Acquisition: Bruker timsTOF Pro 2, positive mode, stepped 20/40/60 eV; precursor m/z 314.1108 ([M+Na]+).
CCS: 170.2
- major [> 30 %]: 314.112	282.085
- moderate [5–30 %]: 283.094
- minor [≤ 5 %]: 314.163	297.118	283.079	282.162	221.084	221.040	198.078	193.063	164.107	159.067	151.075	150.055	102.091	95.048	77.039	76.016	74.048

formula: C14H17N3O4
neutral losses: CH4O (methanol) to 282.085
smiles: c1(=O)oc2cccnc2n1CCNC1(C(=O)OC)CCC1
